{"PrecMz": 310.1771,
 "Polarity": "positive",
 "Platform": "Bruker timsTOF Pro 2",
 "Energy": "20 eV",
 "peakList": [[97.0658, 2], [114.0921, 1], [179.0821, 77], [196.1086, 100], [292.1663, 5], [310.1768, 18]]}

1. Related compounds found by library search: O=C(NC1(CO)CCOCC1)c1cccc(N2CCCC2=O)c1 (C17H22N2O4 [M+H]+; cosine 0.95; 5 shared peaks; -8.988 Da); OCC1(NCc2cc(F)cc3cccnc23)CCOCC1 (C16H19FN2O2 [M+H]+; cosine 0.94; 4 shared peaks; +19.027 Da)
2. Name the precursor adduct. [M+H]+
3. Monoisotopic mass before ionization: 309.1689
4. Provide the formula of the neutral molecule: C15H23N3O4
5. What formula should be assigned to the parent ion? C15H24N3O4+
6. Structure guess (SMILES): CC1Cc2c(C(=O)NC3(CO)CCOCC3)n[nH]c2C(C)O1
